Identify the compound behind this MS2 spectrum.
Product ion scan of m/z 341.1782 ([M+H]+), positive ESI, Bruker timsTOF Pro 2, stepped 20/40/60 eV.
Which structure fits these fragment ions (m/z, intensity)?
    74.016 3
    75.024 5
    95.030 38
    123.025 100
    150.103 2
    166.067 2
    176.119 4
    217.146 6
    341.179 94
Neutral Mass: 340.1699
Precursor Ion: C19H22FN4O+
Formula: C19H21FN4O
Rdbe: 11
Smiles: c12cnc(N3CCN(C(=O)c4ccc(F)cc4)CC3)nc1CCCC2
